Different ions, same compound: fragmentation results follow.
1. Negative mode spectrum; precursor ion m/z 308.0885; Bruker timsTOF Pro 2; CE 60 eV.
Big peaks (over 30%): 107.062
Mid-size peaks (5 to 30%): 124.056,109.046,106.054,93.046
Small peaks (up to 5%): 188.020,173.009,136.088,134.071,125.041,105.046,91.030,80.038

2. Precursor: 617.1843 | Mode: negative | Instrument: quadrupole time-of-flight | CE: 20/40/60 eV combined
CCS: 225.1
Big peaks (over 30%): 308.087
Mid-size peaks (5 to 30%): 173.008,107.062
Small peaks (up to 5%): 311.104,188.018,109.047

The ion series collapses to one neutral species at 309.0958 from 308.0885 as [M-H]-, 309.0958 from 617.1843 as [2M-H]-.
- Best-fit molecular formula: C14H16FN3O2S
- Which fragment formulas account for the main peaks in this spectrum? from the [2M-H]- precursor, 308.087 C14H15FN3O2S-, 173.008 C7H6FO2S-
- Suggested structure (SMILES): Cc1cc(S(=O)(=O)N2CCC(c3ncc[nH]3)C2)ccc1F
